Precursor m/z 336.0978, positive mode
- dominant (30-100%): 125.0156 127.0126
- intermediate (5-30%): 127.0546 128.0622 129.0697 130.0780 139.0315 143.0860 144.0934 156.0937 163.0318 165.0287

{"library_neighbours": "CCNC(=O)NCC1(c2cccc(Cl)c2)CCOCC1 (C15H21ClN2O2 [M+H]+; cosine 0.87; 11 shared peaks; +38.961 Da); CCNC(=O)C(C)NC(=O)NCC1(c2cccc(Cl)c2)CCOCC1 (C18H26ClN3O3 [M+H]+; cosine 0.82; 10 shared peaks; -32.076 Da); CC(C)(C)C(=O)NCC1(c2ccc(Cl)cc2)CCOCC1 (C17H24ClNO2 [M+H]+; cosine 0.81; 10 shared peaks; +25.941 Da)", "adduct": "[M+H]+", "candidate_formulas": "C15H17ClF3NO2 (+1.6 ppm), C8H14ClF4N7O (+6.2 ppm), C14H17N5OS2 (+9.2 ppm); 81 CHNOPSFCl formulas within 10 ppm", "formula": "C15H17ClF3NO2", "precursor_ion": "C15H18ClF3NO2+", "fragments": "156.0937 C12H12+; 144.0934 C11H12+; 139.0315 C8H8Cl+; 128.0622 C10H8+; 125.0156 C7H6Cl+", "smiles": "O=C(CC(F)(F)F)NCC1(c2ccccc2Cl)CCOCC1", "instrument": "Bruker timsTOF Pro 2", "collision_energy": "40 eV", "ccs": "161.8"}
